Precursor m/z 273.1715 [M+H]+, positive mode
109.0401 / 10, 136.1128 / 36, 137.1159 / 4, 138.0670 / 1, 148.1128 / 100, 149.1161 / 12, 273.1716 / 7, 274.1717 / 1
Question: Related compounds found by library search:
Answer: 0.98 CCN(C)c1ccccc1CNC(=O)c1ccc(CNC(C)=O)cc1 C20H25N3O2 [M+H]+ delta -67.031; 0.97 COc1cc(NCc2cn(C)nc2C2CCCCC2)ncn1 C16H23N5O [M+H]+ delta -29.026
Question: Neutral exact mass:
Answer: 272.1637
Question: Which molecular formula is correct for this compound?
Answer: C15H20N4O
Question: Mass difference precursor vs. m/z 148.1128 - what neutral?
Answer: C5H7N3O
Question: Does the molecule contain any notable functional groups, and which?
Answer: amide; aniline nitrogen; benzene ring; pyrazole
Question: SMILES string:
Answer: Cc1ccc(CNC(=O)c2cnn(C)c2)c(N(C)C)c1
Question: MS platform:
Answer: Bruker timsTOF Pro 2
Question: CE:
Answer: 20 eV
Question: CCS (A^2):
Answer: 166.6
